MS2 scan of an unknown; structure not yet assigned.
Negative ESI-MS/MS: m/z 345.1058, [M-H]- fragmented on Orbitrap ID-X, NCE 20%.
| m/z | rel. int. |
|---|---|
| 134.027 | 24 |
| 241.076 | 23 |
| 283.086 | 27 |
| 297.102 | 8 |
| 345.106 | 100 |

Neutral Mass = 346.1133
Precursor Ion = C13H21N4O3S2-
Fragments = 283.086 C11H15N4O3S-; 241.076 C9H13N4O2S-; 134.027 C4H8NO2S-
Formula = C13H22N4O3S2
Groups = alcohol; sulfonamide; thioether
Smiles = CSCC(C)(O)CNc1ccc(S(=O)(=O)NCC2CC2)nn1
Name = N-(cyclopropylmethyl)-6-{[2-hydroxy-2-methyl-3-(methylsulfanyl)propyl]amino}pyridazine-3-sulfonamide
